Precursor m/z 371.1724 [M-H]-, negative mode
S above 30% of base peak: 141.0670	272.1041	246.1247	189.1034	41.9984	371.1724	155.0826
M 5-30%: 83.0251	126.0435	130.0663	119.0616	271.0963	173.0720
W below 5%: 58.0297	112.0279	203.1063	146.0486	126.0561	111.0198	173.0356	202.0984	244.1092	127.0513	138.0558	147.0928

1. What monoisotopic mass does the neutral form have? 372.1798
2. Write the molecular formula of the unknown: C19H24N4O4
3. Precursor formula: C19H23N4O4-
4. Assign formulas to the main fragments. 272.1041 C14H14N3O3-; 246.1247 C13H16N3O2-; 189.1034 C11H13N2O-; 141.0670 C6H9N2O2-; 41.9984 CNO-
5. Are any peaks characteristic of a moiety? 41.9984 = cyanate
6. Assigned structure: CCC1(C)NC(=O)N(CC(=O)Nc2ccc3c(c2)CCCN3C(C)=O)C1=O
7. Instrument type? Orbitrap ID-X, MSn scans merged into one pseudo-MS2
8. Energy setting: merged NCE 20/40/45/60
